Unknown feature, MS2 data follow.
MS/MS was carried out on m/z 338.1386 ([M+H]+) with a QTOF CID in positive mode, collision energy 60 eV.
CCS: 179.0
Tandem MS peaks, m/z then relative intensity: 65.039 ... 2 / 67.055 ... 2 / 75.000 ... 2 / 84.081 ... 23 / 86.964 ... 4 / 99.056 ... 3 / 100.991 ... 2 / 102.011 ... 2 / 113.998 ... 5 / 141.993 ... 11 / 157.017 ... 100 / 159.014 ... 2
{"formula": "C15H20ClN5O2", "smiles": "CCc1n[nH]c(C(=O)NC2CCCC2Oc2cnn(C)c2)c1Cl", "name": "4-chloro-3-ethyl-N-[(1S,2R)-2-[(1-methyl-1H-pyrazol-4-yl)oxy]cyclopentyl]-1H-pyrazole-5-carboxamide"}
